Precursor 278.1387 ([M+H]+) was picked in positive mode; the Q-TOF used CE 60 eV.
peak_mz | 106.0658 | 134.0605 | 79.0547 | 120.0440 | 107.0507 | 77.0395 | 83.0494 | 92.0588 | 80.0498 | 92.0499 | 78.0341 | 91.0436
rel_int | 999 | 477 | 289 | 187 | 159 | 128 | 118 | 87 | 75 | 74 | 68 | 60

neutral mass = 277.1314
formula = C15H19NO4
precursor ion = C15H20NO4+
fragments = 134.0605 C8H8NO+, 120.0440 C7H6NO+, 107.0507 C7H7O+, 106.0658 C7H8N+, 83.0494 C5H7O+, 80.0498 C5H6N+, 79.0547 C6H7+, 77.0395 C6H5+
smiles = OC(=O)CC(C)(C)CC(=O)N1CCOc2ccccc21
